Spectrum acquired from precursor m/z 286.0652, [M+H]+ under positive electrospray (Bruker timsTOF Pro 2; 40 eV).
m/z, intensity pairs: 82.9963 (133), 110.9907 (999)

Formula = C14H11N3O2S
Smiles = s1ccc(-c2nc(-c3ccc(NC(C)=O)cc3)no2)c1
